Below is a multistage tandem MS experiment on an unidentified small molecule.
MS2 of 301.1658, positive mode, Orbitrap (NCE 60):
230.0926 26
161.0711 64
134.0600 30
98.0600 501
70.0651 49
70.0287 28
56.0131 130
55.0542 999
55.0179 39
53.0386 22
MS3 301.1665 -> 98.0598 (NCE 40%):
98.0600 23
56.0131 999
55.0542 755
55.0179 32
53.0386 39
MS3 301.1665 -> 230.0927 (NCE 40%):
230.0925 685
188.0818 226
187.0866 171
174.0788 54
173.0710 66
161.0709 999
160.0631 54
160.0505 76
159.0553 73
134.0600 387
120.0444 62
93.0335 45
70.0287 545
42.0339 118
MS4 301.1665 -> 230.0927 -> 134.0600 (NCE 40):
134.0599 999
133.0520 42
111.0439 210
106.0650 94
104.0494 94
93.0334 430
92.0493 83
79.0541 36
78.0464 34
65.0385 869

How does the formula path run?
C16H21N4O2+ -(C11H13N3O)-> C5H8NO+
C16H21N4O2+ -(C4H9N)-> C12H12N3O2+ -(C4H4N2O)-> C8H8NO+
{"adduct": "[M+H]+", "formula": "C16H20N4O2", "smiles": "O=C(N1CCCC1)N1CCN(c2nc3ccccc3o2)CC1"}
